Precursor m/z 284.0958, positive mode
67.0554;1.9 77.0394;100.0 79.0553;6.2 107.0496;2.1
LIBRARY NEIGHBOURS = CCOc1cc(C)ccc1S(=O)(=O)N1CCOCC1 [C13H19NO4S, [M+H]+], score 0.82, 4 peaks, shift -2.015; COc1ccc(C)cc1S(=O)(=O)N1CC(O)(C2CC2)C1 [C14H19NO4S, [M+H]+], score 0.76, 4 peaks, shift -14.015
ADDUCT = [M+H]+
FORMULA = C13H17NO4S
GROUPS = amide; sulfone; benzene ring
SMILES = c1(OCC(=O)NC2CCS(=O)(=O)CC2)ccccc1
INSTRUMENT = Bruker timsTOF Pro 2
COLLISION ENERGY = 60 eV
CCS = 169.1
